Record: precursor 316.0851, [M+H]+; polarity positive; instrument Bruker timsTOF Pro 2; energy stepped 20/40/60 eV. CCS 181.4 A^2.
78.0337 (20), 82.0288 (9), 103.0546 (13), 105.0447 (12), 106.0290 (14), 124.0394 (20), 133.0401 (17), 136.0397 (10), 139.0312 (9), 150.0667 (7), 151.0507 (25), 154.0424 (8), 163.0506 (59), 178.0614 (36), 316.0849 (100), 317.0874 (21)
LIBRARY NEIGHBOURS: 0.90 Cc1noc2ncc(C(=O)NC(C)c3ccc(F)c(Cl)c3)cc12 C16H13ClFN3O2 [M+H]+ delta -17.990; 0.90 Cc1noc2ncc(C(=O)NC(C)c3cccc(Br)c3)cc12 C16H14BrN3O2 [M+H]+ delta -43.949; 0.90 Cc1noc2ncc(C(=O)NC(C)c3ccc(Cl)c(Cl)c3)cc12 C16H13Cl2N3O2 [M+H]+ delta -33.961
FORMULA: C16H14ClN3O2
FRAGMENTS: 178.0614 C8H8N3O2+; 163.0506 C8H7N2O2+; 154.0424 C8H9ClN+; 150.0667 C7H8N3O+; 139.0312 C8H8Cl+; 133.0401 C7H5N2O+; 105.0447 C6H5N2+; 103.0546 C8H7+
RDBE: 11
SMILES: Cc1noc2ncc(C(=O)NC(C)c3ccc(Cl)cc3)cc12
NAME: N-[1-(4-chlorophenyl)ethyl]-3-methyl-[1,2]oxazolo[5,4-b]pyridine-5-carboxamide
